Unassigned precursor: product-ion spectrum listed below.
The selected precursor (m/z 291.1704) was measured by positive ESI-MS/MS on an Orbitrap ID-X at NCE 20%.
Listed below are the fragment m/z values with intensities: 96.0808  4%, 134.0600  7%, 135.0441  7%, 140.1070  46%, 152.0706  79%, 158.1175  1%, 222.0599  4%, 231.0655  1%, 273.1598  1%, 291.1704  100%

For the [M+H]+ case the neutral comes to 291.1704 - 1.0073 = 290.1631 Da.
How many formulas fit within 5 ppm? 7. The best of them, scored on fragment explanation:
C16H22N2O3 +0.3 ppm, 96%
C9H22N8OS -2.1 ppm, 34%
C13H23FN2O4 -3.7 ppm, 34%
C10H23N6O2P +3.8 ppm, 86%
We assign C16H22N2O3, which fits the MS/MS peaks best (+0.3 ppm; RDBE = 7).
Which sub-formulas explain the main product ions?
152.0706 C8H10NO2+, loss of C8H13NO
140.1070 C8H14NO+, loss of C8H9NO2
135.0441 C8H7O2+, loss of C8H16N2O
134.0600 C8H8NO+, loss of C8H15NO2
96.0808 C6H10N+, loss of C10H13NO3
Structure: O=C(CCC1CCCNC1)NCc1ccccc1C(=O)O (C16H22N2O3).
